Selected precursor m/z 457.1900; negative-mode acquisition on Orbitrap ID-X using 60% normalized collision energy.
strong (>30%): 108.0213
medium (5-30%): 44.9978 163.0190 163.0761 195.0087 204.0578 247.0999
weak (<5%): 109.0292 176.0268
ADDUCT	[M+HCOO]-
CANDIDATE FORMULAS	C24H29ClN2O2 (+0.1 ppm), C15H30F5N2O3P (+0.9 ppm), C17H29ClN8S (-1.6 ppm); 53 CHNOPSFCl formulas within 5 ppm
FORMULA	C24H29ClN2O2
FRAGMENTS	247.0999 C14H16ClN2-; 204.0578 C12H11ClN-; 163.0761 C10H11O2-
CLASS	Organoheterocyclic compounds > Indoles and derivatives > Indoles
SMILES	CC(C)(Cc1c[nH]c2ccc(Cl)cc12)NCCOc1ccccc1OCC1CC1
